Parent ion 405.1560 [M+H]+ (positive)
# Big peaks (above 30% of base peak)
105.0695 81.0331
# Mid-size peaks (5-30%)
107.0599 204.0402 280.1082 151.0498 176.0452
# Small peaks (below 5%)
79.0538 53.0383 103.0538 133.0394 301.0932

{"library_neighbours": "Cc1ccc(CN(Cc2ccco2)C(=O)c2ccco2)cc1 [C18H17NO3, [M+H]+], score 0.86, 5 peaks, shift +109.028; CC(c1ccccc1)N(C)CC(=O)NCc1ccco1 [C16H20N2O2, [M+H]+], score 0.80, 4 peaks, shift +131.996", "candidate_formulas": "C14H22ClFN8O3 (0.0 ppm), C22H20N4O4 (+0.7 ppm), C10H20F4N10OS (+2.2 ppm), C15H17FN10O3 (+4.5 ppm), C19H26F2O5S (+4.5 ppm); 75 CHNOPSFCl formulas within 5 ppm", "formula": "C22H20N4O4", "smiles": "c1(CNC(=O)Cn2c(=O)n(CCc3ccccc3)c(=O)c3ncccc32)ccco1", "instrument": "Orbitrap ID-X", "collision_energy": "45% (normalized)"}
